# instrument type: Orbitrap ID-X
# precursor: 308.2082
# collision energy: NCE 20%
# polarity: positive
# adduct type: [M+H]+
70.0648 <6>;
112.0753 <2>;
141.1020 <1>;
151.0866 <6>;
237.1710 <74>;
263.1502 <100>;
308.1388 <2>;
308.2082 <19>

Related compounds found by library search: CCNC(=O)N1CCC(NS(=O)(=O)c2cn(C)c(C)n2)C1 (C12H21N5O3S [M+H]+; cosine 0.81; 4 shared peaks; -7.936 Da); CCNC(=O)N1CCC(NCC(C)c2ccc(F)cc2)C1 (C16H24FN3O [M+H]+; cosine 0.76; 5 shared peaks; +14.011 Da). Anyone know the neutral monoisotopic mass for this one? 307.2008. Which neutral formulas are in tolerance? C15H25N5O2 (+0.3 ppm), C15H33NOS2 (+1.8 ppm), C12H26FN5O3 (-3.4 ppm), C14H29NO6 (+4.7 ppm); 5 CHNOPSFCl formulas within 5 ppm. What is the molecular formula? C15H25N5O2. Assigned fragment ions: 263.1502 C13H19N4O2+; 237.1710 C12H21N4O+; 151.0866 C8H11N2O+; 70.0648 C4H8N+. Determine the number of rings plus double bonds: 6. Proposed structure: CCNC(=O)N1CCC(NC(=O)c2cc(C(C)C)nn2C)C1.
